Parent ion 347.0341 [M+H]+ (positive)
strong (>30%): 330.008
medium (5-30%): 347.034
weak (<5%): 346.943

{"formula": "C17H12Cl2N2O2", "fragments": "330.008 C17H10Cl2NO2+", "groups": "amide, benzene ring, aryl chloride", "smiles": "Cc1ccc(N=c2oc3c(Cl)cc(Cl)cc3cc2C(N)=O)cc1", "name": "(2Z)-6,8-dichloro-2-[(4-methylphenyl)imino]-2H-chromene-3-carboxamide", "instrument": "Orbitrap ID-X", "collision_energy": "NCE 30%"}
